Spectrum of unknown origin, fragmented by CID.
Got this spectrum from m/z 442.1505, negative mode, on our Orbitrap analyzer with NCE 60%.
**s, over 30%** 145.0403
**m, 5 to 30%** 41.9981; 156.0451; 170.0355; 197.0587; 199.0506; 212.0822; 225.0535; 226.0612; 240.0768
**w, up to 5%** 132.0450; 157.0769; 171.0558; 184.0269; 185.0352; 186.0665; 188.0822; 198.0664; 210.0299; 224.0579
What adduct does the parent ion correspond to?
[M-H]-
Formula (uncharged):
C24H21N5O4
Identify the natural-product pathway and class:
Alkaloids > Anthranilic acid alkaloids
Assigned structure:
CC1C(=O)N2c3ccccc3C3(O)CC4C(=O)NC(C)(c5nc6ccccc6c(=O)n54)N1C23
Best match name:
BRD-K35234321-001-01-9
The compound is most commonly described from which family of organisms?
Trichocomaceae
